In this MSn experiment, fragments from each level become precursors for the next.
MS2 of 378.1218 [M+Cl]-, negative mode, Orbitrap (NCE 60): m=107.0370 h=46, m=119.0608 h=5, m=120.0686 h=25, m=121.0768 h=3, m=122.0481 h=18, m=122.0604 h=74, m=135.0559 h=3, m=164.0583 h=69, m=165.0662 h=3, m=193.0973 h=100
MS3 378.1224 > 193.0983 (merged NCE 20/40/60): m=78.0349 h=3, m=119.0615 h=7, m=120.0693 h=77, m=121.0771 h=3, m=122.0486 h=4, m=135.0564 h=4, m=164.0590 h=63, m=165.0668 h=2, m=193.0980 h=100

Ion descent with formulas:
C18H21ClN3O4- -(C8H8ClNO2)-> C10H13N2O2-
Formula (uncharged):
C18H21N3O4
Report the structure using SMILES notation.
O=C(OCC)c1cc(NC(=O)Nc2cccc(OC)c2)c(C)nc1C
